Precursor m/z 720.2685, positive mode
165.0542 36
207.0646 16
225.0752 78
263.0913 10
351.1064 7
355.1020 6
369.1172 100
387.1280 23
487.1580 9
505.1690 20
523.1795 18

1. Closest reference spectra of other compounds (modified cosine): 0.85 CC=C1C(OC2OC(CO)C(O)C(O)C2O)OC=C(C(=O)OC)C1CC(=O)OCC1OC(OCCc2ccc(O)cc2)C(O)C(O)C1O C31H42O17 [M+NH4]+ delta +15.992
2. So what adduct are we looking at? [M+NH4]+
3. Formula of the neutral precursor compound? C31H42O18
4. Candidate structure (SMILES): CC=C1C(OC2OC(CO)C(O)C(O)C2O)OC=C(C(=O)OC)C1CC(=O)OCC1OC(OCCc2ccc(O)c(O)c2)C(O)C(O)C1O
5. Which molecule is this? Neonuezhenide
6. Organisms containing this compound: Ligustrum lucidum, Ligustrum japonicum
7. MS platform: Orbitrap ID-X
8. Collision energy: 15% (normalized)
